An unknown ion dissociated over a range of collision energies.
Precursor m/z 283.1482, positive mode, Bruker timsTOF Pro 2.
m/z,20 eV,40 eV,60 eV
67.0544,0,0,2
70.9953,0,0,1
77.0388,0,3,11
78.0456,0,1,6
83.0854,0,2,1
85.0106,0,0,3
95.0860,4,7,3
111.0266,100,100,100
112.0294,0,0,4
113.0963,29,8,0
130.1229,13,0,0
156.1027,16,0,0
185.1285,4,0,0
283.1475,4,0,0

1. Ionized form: [M+H]+
2. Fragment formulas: 156.1027 C8H14NO2+; 130.1229 C7H16NO+; 113.0963 C7H13O+; 111.0266 C6H7S+; 77.0388 C6H5+
3. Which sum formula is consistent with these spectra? C14H22N2O2S
4. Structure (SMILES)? O1CCC(C(C)NC(=O)NCc2sccc2C)CC1
